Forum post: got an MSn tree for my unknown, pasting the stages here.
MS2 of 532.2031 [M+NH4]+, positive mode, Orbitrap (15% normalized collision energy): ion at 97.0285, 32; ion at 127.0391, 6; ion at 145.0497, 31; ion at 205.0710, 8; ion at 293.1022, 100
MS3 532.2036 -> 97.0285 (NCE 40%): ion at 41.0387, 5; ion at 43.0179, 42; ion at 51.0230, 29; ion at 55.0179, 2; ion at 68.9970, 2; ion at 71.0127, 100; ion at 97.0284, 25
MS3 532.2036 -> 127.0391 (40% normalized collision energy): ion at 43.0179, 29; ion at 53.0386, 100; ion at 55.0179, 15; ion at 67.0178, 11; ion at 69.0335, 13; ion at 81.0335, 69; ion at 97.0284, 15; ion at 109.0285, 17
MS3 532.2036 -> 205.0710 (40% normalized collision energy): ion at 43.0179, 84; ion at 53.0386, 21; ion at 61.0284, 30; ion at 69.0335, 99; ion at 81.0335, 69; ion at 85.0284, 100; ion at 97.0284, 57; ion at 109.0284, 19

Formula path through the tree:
C23H34NO13+ -(C18H29NO11)-> C5H5O2+
C23H34NO13+ -(C17H27NO10)-> C6H7O3+
C23H34NO13+ -(C15H21NO7)-> C8H13O6+
{"formula": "C23H30O13", "class": "Cinnamic acids and derivatives / Cinnamic acid esters", "smiles": "C(O)C1(OC2OC(COC(C)=O)C(O)C(O)C2O)OC(CO)C(OC(=O)C=Cc2ccccc2)C1O"}
